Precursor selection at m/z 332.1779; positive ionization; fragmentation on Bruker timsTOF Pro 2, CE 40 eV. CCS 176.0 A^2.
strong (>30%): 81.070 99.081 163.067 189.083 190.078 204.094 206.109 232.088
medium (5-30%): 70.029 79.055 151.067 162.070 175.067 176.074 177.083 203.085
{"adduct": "[M+H]+", "formula": "C18H22FN3O2", "groups": "amide; aniline nitrogen; nitrile; benzene ring; piperazine; aryl fluoride", "smiles": "CC1OCCCC1C(=O)N1CCN(c2cccc(F)c2C#N)CC1"}
